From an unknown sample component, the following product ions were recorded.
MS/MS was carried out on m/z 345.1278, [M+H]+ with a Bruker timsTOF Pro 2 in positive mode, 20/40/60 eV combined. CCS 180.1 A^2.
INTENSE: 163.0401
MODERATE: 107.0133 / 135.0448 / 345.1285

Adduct [M+H]+ -> M = 345.1278 - 1.0073 = 344.1205 Da
Even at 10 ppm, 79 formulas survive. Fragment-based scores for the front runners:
C18H20N2O3S +3.1 ppm, 100%
C10H16N8O6 +3.6 ppm, 100%
C14H20N2O8 -4.2 ppm, 100%
Tied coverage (C18H20N2O3S / C10H16N8O6). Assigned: C18H20N2O3S | +3.1 ppm | RDBE 10
Breaking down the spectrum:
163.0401 C9H7O3+, loss of C9H14N2S
135.0448 C8H7O2+, loss of C10H14N2OS
107.0133 C6H3O2+, loss of C12H18N2OS
Structural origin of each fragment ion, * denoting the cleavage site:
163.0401 *C(=O)c1ccc2c(c1)OCCO2
135.0448 *c1ccc2c(c1)OCCO2
Identification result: 1-(2,3-dihydro-1,4-benzodioxine-6-carbonyl)-2-(4-methyl-1,3-thiazol-2-yl)piperidine (C18H20N2O3S) with SMILES Cc1csc(C2CCCCN2C(=O)c2ccc3c(c2)OCCO3)n1.
